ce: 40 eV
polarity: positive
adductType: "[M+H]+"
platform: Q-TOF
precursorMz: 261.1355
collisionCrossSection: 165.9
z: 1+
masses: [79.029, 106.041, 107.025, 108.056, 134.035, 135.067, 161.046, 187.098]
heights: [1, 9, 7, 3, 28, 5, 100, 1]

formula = C13H16N4O2
smiles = n1cn2cc(NC(=O)C(C)(O)C3CCC3)ccc2n1
name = 2-cyclobutyl-2-hydroxy-N-{[1,2,4]triazolo[4,3-a]pyridin-6-yl}propanamide
